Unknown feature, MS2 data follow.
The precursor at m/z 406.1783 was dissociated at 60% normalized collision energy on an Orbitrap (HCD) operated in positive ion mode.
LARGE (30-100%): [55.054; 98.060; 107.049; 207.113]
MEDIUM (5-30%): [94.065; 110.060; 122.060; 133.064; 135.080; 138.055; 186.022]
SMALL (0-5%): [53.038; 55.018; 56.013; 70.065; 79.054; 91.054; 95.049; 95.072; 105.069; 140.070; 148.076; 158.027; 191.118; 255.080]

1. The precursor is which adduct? [M+H]+
2. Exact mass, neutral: 405.1722
3. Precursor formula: C20H28N3O4S+
4. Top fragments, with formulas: 107.049 C7H7O+, 98.060 C5H8NO+, 55.054 C4H7+
5. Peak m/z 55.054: C4H7+
6. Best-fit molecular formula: C20H27N3O4S
7. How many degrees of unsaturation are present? 9
8. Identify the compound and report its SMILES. CCOc1ccc(CNS(=O)(=O)c2cc(C(=O)N3CCCC3)n(C)c2C)cc1
9. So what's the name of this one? N-[(4-ETHOXYPHENYL)METHYL]-1,2-DIMETHYL-5-(PYRROLIDINE-1-CARBONYL)-1H-PYRROLE-3-SULFONAMIDE
